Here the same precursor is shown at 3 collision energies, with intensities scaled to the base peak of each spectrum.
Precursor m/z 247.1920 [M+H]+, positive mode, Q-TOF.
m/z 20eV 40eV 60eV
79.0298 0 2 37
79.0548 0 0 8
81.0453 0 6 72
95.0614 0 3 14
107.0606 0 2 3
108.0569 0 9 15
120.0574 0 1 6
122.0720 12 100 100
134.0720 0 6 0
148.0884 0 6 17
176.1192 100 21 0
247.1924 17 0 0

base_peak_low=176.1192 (C10H14N3+); base_peak_high=122.0720 (C6H8N3+)
- Peak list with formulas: 176.1192 C10H14N3+, 148.0884 C8H10N3+, 122.0720 C6H8N3+, 108.0569 C5H6N3+, 81.0453 C4H5N2+, 79.0298 C4H3N2+
- what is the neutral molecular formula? C14H22N4
- Structure, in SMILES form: C1CCN(c2cnccn2)CCC1N1CCCC1
